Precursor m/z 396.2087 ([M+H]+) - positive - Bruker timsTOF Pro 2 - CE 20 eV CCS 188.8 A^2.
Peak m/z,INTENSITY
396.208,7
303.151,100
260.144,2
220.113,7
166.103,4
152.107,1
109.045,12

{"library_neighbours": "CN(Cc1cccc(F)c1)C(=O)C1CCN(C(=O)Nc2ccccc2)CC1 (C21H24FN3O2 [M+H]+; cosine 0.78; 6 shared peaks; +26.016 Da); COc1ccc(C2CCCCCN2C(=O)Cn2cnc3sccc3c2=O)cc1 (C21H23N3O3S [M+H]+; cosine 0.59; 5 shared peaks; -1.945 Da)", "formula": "C23H26FN3O2", "precursor_ion": "C23H27FN3O2+", "fragments": "303.151 C17H20FN2O2+, 220.113 C13H15FNO+, 166.103 C10H13FN+, 109.045 C7H6F+", "diagnostic_ions": "109.045 = fluorobenzyl", "groups": "amide; urea; benzene ring; piperidine; aryl fluoride", "smiles": "C1CC1N(Cc1ccc(F)cc1)C(=O)C1CCN(C(=O)Nc2ccccc2)CC1"}
